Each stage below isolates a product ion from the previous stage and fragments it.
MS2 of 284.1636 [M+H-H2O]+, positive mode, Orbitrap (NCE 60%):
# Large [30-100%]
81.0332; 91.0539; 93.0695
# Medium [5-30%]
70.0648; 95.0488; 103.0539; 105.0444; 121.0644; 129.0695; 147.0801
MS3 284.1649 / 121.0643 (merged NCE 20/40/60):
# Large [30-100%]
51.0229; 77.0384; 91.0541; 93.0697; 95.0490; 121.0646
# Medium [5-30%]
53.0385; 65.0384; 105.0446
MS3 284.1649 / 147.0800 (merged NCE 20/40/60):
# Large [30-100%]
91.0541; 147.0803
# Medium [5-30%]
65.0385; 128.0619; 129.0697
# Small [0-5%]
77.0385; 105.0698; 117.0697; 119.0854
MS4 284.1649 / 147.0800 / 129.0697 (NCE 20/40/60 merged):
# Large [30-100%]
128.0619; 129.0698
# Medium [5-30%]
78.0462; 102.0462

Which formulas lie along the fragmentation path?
C18H22NO2+, minus C10H13NO gives C8H9O+
C18H22NO2+, minus C8H11NO gives C10H11O+, minus H2O gives C10H9+
formula: C18H23NO3
smiles: CC(O)(CNC(=O)CCCc1ccccc1)Cc1ccco1
